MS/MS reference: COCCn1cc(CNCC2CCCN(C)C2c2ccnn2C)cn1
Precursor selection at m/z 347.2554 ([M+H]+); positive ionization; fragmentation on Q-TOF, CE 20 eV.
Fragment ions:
mz = 139.0871 | relInt = 100 | label = C7H11N2O+ / mz = 149.1082 | relInt = 3 | label = C9H13N2+ / mz = 168.1138 | relInt = 39 | label = C8H14N3O+ / mz = 180.1501 | relInt = 41 | label = C10H18N3+ / mz = 192.1505 | relInt = 6 | label = C11H18N3+ / mz = 318.2293 | relInt = 4 | label = C17H28N5O+ / mz = 347.2556 | relInt = 22 | label = C18H31N6O+
